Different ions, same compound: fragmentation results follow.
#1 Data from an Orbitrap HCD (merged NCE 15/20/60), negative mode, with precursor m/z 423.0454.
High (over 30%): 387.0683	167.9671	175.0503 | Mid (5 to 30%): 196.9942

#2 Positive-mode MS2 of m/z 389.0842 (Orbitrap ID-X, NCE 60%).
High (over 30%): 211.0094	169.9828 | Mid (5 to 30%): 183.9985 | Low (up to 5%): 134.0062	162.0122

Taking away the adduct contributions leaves 388.0760 from 423.0454 as [M+Cl]-, 388.0769 from 389.0842 as [M+H]+.
Q: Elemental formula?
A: C18H17ClN4O2S
Q: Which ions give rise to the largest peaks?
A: from the [M+Cl]- precursor, 387.0683 C18H16ClN4O2S-; 196.9942 C8H6ClN2S-
Q: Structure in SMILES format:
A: CC(=O)Nc1ccc(NC(=O)CN(C)c2nc3c(Cl)cccc3s2)cc1
